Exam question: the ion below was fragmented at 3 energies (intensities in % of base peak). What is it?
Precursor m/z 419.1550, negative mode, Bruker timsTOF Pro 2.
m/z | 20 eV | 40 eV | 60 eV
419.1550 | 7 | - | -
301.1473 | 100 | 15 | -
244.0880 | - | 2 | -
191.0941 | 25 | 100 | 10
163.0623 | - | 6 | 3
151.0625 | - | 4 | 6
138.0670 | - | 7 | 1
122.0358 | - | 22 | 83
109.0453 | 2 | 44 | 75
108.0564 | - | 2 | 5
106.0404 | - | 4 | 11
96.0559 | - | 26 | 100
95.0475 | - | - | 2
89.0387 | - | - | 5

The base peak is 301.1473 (C16H18FN4O-) when the collision energy is low and 96.0559 (C4H6N3-) when it is high.
1. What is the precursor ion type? [M-H]-
2. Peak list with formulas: 301.1473 C16H18FN4O-; 191.0941 C9H11N4O-; 122.0358 C5H4N3O-; 109.0453 C7H6F-; 106.0404 C5H4N3-; 96.0559 C4H6N3-
3. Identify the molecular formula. C20H25FN4O3S
4. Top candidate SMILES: Cc1cc(NC(=O)CN(Cc2cccc(F)c2)C2CC2)n(C2CCS(=O)(=O)C2)n1
